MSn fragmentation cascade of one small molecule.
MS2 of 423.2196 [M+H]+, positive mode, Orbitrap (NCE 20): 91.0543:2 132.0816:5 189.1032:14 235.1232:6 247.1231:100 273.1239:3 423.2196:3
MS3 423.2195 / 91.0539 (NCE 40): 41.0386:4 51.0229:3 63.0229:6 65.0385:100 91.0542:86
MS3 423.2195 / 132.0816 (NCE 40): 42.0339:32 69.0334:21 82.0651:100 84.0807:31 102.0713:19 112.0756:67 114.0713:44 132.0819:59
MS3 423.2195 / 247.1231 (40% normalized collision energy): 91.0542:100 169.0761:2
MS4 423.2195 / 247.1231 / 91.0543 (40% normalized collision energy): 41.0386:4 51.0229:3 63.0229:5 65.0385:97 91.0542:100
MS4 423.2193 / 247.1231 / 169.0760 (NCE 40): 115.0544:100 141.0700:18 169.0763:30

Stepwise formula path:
C24H28FN4O2+, minus C17H21FN4O2 gives C7H7+
C24H28FN4O2+, minus C18H17N3O gives C6H11FNO+
C24H28FN4O2+, minus C7H13FN2O2 gives C17H15N2+, minus C10H8N2 gives C7H7+
C24H28FN4O2+, minus C7H13FN2O2 gives C17H15N2+, minus C6H6 gives C11H9N2+
1. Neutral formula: C24H27FN4O2
2. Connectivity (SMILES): OCC1(F)CCN(CC(=O)NCc2cn(Cc3ccccc3)nc2-c2ccccc2)C1
